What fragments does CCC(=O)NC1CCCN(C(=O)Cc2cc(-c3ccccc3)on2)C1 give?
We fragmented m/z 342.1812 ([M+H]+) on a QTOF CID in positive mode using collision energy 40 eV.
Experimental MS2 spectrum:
  m/z (Th)      int %      label
    84.081        100    C5H10N+
   101.108          5   C5H13N2+
   103.055          7
   105.034         16     C7H5O+
   130.066         12     C9H8N+
   140.107          8   C8H14NO+
   157.134          8  C8H17N2O+
   158.061         12   C10H8NO+
   186.056         70  C11H8NO2+
   203.083          3 C11H11N2O2+
   215.083          4 C12H11N2O2+
   269.127         10 C16H17N2O2+
   286.156          4 C16H20N3O2+
Collision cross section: 184.5
